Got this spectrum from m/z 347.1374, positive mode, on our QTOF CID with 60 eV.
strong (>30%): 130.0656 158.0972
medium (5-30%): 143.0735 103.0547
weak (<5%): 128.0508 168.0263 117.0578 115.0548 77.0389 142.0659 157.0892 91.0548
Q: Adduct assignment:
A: [M+H]+
Q: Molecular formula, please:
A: C19H17F3N2O
Q: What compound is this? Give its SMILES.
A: CCn1cc(CC(=O)Nc2ccccc2C(F)(F)F)c2ccccc21
Q: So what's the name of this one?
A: 2-(1-ethyl-1H-indol-3-yl)-N-[2-(trifluoromethyl)phenyl]acetamide
